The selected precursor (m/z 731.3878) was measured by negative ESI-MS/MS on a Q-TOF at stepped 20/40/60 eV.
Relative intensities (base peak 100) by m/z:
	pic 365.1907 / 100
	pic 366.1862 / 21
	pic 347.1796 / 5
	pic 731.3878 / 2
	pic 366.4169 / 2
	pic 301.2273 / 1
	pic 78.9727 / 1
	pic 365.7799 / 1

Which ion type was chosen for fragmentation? [2M-H]-. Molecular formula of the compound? C19H30N2O3S. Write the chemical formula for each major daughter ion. 365.1907 C19H29N2O3S-, 347.1796 C19H27N2O2S-. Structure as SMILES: CC(C)(C)C1CCC(CNC(=O)c2cccc(CS(N)(=O)=O)c2)CC1.
